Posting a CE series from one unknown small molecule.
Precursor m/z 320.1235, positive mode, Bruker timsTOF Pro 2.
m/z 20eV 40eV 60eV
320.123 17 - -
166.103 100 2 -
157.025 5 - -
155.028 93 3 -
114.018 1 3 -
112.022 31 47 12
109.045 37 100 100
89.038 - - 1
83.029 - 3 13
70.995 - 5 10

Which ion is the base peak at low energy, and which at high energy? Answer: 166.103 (C10H13FN+) and 109.045 (C7H6F+), respectively.
Ion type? [M+H]+. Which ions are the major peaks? 166.103 C10H13FN+; 155.028 C6H7N2OS+; 112.022 C5H6NS+; 109.045 C7H6F+. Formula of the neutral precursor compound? C16H18FN3OS. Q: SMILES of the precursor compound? Cc1nc(CNC(=O)N(Cc2ccccc2F)C2CC2)cs1.
